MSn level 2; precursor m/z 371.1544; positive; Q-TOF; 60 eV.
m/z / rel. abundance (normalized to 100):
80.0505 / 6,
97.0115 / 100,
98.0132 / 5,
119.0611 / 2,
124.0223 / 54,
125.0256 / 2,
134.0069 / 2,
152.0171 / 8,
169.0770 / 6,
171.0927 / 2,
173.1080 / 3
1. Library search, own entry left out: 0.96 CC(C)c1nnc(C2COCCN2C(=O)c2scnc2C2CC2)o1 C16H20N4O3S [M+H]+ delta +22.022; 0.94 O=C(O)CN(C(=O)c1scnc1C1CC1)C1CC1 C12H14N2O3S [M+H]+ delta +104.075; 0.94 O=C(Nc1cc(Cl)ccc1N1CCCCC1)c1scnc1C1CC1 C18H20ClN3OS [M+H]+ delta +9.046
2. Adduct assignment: [M+H]+
3. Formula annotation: C19H22N4O2S
4. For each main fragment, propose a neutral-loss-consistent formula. 169.0770 C11H9N2+; 152.0171 C7H6NOS+; 124.0223 C6H6NS+; 80.0505 C5H6N+
5. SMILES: c1cccc(NC(=O)c2scnc2C2CC2)c1N1CCC(C(N)=O)CC1
